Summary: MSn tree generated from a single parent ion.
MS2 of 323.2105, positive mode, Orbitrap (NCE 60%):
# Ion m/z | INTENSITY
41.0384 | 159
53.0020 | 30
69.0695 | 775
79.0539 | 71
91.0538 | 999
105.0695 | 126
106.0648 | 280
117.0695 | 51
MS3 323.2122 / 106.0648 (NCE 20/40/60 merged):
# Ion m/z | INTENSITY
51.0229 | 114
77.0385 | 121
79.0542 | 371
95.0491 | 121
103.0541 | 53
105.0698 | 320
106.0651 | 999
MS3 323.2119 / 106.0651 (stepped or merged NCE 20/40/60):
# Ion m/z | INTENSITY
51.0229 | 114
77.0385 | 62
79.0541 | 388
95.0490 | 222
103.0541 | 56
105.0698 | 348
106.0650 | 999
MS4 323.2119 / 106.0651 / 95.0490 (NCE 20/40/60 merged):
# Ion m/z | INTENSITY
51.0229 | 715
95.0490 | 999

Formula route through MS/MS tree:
C21H27N2O+, minus C14H19NO gives C7H8N+
C21H27N2O+, minus C14H19NO gives C7H8N+
ADDUCT: [M+H]+
FORMULA: C21H26N2O
SMILES: CC(C1CC1)N(Cc1ccccc1)C(=O)CC(N)c1ccccc1
